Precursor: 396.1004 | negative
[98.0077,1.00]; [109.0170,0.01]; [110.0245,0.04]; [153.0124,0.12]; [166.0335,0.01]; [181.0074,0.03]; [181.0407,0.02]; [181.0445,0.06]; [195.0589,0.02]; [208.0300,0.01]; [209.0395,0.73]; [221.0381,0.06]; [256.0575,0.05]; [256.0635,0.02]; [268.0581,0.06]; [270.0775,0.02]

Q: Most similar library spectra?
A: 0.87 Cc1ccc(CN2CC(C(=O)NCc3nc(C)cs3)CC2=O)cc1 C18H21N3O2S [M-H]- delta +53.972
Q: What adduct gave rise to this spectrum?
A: [M-H]-
Q: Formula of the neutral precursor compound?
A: C18H18F3N3O2S
Q: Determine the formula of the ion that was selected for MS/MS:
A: C18H17F3N3O2S-
Q: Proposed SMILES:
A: Cc1csc(CNC(=O)C2CC(=O)N(Cc3cccc(C(F)(F)F)c3)C2)n1
Q: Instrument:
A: Bruker timsTOF Pro 2
Q: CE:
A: 40 eV
Q: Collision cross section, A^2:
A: 193.2
